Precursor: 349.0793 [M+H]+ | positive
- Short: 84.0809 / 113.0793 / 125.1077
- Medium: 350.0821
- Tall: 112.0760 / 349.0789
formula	C14H18ClFN2O3S
smiles	c1c(F)c(C)cc(S(=O)(=O)N(C)CCN2CCCC2=O)c1Cl
instrument	Bruker timsTOF Pro 2
collision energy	20 eV
ccs	171.8
